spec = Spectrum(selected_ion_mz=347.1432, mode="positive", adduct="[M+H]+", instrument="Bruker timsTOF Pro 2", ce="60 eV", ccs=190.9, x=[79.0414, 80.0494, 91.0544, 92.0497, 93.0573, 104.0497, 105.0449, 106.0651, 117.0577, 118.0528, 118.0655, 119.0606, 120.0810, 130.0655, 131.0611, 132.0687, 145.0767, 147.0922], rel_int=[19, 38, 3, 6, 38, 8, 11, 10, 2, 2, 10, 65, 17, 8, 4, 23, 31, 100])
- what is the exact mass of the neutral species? 346.1351
- Report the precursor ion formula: C18H23N2O3S+
- Note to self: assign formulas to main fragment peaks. 147.0922 C9H11N2+, 119.0606 C7H7N2+, 80.0494 C5H6N+
- Assign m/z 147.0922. C9H11N2+
- Neutral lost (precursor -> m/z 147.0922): C9H12O3S
- Best-fit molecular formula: C18H22N2O3S
- Rings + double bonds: 9
- Please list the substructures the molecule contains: sulfonamide, benzene ring, pyridine, pyrrolidine
- Write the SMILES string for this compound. CCCOc1ccc(S(=O)(=O)N2CCCC2c2ccncc2)cc1
